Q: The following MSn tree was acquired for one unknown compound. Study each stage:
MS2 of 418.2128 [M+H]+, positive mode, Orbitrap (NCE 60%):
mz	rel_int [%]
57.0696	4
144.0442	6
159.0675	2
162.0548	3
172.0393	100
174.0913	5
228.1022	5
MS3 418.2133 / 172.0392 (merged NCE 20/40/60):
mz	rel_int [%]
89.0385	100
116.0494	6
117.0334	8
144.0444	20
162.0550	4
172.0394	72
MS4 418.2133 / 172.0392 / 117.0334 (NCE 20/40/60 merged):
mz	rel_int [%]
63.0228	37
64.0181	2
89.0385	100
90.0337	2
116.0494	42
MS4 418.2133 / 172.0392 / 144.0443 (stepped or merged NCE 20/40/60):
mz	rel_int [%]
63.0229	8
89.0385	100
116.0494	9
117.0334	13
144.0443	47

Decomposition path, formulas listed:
C25H28N3O3+, minus C15H22N2O gives C10H6NO2+, minus C2HNO gives C8H5O+
C25H28N3O3+, minus C15H22N2O gives C10H6NO2+, minus CO gives C9H6NO+
Formula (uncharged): C25H27N3O3. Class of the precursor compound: Isoquinolines and derivatives / Isoquinolones and derivatives. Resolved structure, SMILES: CC(C)Cn1cc(C(=O)NCCc2c[nH]c3ccc(OC)cc23)c2ccccc2c1=O.
